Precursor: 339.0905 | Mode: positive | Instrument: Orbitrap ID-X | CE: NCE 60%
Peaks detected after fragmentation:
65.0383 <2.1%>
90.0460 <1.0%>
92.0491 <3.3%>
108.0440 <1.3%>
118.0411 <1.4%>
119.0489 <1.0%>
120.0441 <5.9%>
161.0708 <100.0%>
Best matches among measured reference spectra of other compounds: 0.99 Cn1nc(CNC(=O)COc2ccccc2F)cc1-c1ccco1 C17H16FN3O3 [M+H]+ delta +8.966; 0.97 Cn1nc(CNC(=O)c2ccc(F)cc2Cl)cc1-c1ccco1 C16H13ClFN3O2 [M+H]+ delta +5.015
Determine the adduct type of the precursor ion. [M+H]+
Exact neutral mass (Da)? 338.0837
Which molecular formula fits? C17H14N4O2S
Label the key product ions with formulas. 161.0708 C9H9N2O+
Which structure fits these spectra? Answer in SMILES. Cn1nc(CNC(=O)c2nc3ccccc3s2)cc1-c1ccco1
